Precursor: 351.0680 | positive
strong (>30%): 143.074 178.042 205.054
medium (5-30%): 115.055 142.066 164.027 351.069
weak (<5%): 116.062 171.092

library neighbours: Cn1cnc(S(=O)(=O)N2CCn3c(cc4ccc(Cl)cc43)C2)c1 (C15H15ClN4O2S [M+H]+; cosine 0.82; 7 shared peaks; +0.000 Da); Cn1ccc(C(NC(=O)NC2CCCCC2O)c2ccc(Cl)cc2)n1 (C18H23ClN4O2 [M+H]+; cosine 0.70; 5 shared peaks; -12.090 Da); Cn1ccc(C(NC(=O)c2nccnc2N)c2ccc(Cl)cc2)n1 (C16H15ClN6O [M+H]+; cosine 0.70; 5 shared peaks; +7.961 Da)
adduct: [M+H]+
formula: C15H15ClN4O2S
fragments: 178.042 C10H9ClN+; 171.092 C11H11N2+; 143.074 C10H9N+; 142.066 C10H8N+
smiles: Cn1cc(S(=O)(=O)N2CCn3c(cc4ccc(Cl)cc43)C2)cn1
instrument: Bruker timsTOF Pro 2
collision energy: 20/40/60 eV combined
ccs: 171.1
